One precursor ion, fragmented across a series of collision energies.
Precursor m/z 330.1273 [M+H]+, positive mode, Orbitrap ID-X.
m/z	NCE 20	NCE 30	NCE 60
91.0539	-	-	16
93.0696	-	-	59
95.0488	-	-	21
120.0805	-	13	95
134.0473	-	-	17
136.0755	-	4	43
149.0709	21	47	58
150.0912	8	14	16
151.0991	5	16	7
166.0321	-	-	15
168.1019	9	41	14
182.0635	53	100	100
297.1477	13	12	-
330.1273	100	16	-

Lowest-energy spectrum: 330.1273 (C17H20N3O2S+) on top. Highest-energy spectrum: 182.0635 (C9H12NOS+) on top.
Assigned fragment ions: 182.0635 C9H12NOS+, 166.0321 C8H8NOS+, 151.0991 C9H13NO+, 150.0912 C9H12NO+, 149.0709 C8H9N2O+, 136.0755 C8H10NO+, 134.0473 C7H6N2O+, 120.0805 C8H10N+. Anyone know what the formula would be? C17H19N3O2S. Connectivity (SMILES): COc1ccc2nc(SCc3ncc(C)c(OC)c3C)[nH]c2c1. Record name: Ufiprazole.
